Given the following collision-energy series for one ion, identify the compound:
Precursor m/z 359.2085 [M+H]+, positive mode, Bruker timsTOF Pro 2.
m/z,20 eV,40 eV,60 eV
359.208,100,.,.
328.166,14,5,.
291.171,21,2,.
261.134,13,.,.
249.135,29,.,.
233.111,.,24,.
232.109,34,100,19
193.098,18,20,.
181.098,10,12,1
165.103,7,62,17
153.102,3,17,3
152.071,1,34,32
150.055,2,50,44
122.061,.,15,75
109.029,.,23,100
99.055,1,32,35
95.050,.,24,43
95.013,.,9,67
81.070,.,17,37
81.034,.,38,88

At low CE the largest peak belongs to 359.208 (C19H27N4O3+); by high CE, 109.029 (C6H5O2+) is largest.
Candidate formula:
C19H26N4O3
Translate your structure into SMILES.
CN1CCN(C(=O)c2ccc(Cn3cccn3)o2)CCC12CCOCC2
